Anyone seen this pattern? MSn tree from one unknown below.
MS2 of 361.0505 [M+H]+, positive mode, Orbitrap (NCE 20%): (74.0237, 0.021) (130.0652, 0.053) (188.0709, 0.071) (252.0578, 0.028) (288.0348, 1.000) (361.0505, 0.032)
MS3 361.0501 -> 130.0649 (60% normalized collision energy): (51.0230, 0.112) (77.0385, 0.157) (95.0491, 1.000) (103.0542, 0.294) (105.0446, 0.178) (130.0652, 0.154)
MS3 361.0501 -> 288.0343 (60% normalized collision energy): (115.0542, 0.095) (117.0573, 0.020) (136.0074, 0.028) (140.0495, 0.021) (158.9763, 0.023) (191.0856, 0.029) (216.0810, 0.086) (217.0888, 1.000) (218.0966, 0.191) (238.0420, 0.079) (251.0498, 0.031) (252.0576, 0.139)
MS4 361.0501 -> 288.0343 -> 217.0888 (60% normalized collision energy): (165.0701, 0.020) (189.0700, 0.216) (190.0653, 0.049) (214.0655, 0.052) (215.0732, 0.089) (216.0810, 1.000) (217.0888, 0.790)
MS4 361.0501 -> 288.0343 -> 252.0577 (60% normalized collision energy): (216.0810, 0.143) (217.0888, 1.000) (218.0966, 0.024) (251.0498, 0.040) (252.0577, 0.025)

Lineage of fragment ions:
C18H15Cl2N2O2+ -(C9H7Cl2NO2)-> C9H8N+
C18H15Cl2N2O2+ -(C2H3NO2)-> C16H12Cl2N+ -(Cl2H)-> C16H11N+
C18H15Cl2N2O2+ -(C2H3NO2)-> C16H12Cl2N+ -(ClH)-> C16H11ClN+
FORMULA	C18H14Cl2N2O2
SMILES	O=C(O)C1Cc2c([nH]c3ccccc23)C(c2ccc(Cl)cc2Cl)N1
NAME	GNF-Pf-4188
